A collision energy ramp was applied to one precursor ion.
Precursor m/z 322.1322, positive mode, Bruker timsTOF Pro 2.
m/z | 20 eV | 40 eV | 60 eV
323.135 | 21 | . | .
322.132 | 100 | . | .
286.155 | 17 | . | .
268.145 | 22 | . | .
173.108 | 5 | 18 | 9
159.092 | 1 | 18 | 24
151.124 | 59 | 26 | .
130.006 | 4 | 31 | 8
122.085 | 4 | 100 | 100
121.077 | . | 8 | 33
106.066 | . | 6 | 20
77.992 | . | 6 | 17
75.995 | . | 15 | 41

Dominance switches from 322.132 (C16H21ClN3O2+) to 122.085 (C7H10N2+) across the collision energy range.
adduct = [M+H]+
fragments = 286.155 C16H20N3O2+, 268.145 C16H18N3O+, 173.108 C11H13N2+, 159.092 C10H11N2+, 151.124 C9H15N2+, 130.006 C5H5ClNO+, 122.085 C7H10N2+, 106.066 C7H8N+
formula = C16H20ClN3O2
smiles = N(CC)c1cc(C)ccc1NC(=O)CCc1c(C)noc1Cl
